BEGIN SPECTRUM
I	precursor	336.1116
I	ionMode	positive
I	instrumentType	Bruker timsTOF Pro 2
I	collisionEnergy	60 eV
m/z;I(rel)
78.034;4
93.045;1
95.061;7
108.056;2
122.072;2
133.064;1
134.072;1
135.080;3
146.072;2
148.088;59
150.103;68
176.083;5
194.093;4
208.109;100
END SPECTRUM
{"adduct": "[M+H]+", "precursor_ion": "C16H19ClN3O3+", "formula": "C16H18ClN3O3", "rdbe": "9", "smiles": "COC(=O)C1CCn2c(nnc2C(C)Oc2cccc(Cl)c2)C1"}
